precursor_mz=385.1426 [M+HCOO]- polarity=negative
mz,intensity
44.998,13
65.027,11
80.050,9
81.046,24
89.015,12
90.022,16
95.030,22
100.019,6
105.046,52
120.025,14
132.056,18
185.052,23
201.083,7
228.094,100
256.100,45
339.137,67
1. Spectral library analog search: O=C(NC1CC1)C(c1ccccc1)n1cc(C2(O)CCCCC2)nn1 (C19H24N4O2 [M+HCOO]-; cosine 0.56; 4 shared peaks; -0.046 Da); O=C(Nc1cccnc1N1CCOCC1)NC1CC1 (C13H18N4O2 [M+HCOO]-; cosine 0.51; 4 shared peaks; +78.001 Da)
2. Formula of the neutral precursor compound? C17H17FN6O
3. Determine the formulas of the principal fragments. 339.137 C17H16FN6O-, 256.100 C13H11FN5-, 81.046 C4H5N2-
4. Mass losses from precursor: CH2O2 (formic acid from the adduct) to 339.137
5. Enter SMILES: Cn1cc(-c2cn(C(C(=O)NC3CC3)c3ccc(F)cc3)nn2)cn1
6. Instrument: Orbitrap ID-X, MSn scans merged into one pseudo-MS2
7. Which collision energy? stepped or merged NCE 15/20/40/60
